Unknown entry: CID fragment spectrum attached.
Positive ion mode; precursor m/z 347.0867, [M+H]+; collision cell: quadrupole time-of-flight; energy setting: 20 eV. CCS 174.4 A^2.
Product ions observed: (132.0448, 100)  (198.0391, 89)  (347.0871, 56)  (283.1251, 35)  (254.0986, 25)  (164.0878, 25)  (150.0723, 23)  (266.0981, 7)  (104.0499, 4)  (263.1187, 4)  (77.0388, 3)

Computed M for [M+H]+: 347.0867 - 1.0073 = 346.0794
Taking C17H15FN2O3S from the 112 candidates at 10 ppm (+2.0 ppm error, RDBE 11).
Diagnostic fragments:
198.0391 C9H9FNOS+, loss of C8H7NO2
150.0723 C9H9FN+, loss of C8H7NO3S
132.0448 C8H6NO+, loss of C9H10FNO2S
104.0499 C7H6N+, loss of C10H10FNO3S
77.0388 C6H5+, loss of C11H11FN2O3S; phenyl
Fragment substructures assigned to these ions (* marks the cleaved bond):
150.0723 *N1CCc2cc(F)ccc2C1
132.0448 *Cc1noc2ccccc12
Answer: C17H15FN2O3S, O=S(=O)(Cc1noc2ccccc12)N1CCc2cc(F)ccc2C1
